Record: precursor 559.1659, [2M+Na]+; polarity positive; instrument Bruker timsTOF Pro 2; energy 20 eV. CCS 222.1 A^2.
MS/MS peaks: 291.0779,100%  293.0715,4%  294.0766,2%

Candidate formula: C12H16N2O3S.
